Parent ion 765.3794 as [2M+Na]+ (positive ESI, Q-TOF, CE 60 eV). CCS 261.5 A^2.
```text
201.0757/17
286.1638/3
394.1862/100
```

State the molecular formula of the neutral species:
C19H25N5O3
Tentative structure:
CCN(CC1COc2ccccc2O1)C(=O)NC1CCCn2nc(C)nc21
